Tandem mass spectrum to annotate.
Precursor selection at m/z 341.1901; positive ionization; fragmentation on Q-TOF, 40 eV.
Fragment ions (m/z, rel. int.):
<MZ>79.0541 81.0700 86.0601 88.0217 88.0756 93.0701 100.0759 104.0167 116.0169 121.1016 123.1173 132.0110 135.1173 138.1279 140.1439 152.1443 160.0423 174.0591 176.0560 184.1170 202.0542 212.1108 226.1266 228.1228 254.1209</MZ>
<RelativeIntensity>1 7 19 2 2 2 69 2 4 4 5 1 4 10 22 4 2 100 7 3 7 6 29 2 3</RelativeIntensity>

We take [M+H]+, so the intact neutral weighs 341.1901 - 1.0073 = 340.1828 Da.
The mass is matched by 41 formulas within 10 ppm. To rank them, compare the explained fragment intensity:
C17H28N2O3S +2.2 ppm, 97%
C11H29N6O2PS +5.3 ppm, 95%
C10H25FN8O2S +6.8 ppm, 95%
C15H22F2N6O +1.5 ppm, 94%
C14H26F2N2O5 +5.4 ppm, 93%
Result: C17H28N2O3S (+2.2 ppm, RDBE 5). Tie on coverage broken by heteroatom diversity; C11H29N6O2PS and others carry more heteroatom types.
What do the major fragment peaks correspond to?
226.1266 C12H20NOS+, loss of C5H9NO2
174.0591 C7H12NO2S+, loss of C10H17NO
140.1439 C9H18N+, loss of C8H11NO3S
100.0759 C5H10NO+, loss of C12H19NO2S; methylene-morpholinium
86.0601 C4H8NO+, loss of C13H21NO2S
Substructures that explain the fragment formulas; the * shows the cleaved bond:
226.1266 *CSCC(=O)N1CCCC2CCCCC21
174.0591 *CSCC(=O)N1CCOCC1
140.1439 *N1CCCC2CCCCC21
86.0601 *N1CCOCC1
The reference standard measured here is 1-(decahydroquinolin-1-yl)-2-{[2-(morpholin-4-yl)-2-oxoethyl]sulfanyl}ethan-1-one, C17H28N2O3S, O=C(CSCC(=O)N1CCCC2CCCCC21)N1CCOCC1.
